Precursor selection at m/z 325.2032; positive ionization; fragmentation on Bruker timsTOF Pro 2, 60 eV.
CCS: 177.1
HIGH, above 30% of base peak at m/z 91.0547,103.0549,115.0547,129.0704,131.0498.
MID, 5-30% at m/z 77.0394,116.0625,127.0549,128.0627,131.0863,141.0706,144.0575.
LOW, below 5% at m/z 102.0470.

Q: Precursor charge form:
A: [M+H]+
Q: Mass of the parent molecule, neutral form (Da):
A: 324.1950
Q: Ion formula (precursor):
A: C19H25N4O+
Q: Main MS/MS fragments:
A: 131.0863 C10H11+; 131.0498 C9H7O+; 129.0704 C10H9+; 128.0627 C10H8+; 116.0625 C9H8+; 115.0547 C9H7+; 103.0549 C8H7+; 91.0547 C7H7+
Q: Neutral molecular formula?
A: C19H24N4O
Q: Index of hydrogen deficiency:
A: 10
Q: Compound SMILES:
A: O=C(c1ccccc1C1CCC1)N1CCCC(Cn2cncn2)C1
